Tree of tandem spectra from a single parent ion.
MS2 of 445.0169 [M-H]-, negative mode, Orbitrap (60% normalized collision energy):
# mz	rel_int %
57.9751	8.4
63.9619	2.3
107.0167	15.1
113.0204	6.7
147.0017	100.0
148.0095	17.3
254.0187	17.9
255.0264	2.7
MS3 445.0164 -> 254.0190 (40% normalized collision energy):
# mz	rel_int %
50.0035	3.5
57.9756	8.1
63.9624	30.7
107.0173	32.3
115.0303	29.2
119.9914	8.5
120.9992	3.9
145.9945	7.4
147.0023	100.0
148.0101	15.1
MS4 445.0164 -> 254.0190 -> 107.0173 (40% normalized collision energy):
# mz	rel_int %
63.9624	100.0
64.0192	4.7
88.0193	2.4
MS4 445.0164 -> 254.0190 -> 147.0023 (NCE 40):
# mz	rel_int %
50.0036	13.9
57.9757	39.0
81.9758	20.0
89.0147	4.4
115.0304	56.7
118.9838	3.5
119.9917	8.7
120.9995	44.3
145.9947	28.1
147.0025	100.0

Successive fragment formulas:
C17H15F2N2O4S3- -(C7H5F2O2S)-> C10H10N2O2S2- -(C7H3N2S)-> C3H7O2S-
C17H15F2N2O4S3- -(C7H5F2O2S)-> C10H10N2O2S2- -(C3H7O2S)-> C7H3N2S-
Neutral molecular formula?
C17H16F2N2O4S3
What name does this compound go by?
1-(3,5-DIFLUOROPHENYL)-N-[2-(PROPANE-1-SULFONYL)-1,3-BENZOTHIAZOL-6-YL]METHANESULFONAMIDE
Translate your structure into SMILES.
CCCS(=O)(=O)c1nc2ccc(NS(=O)(=O)Cc3cc(F)cc(F)c3)cc2s1
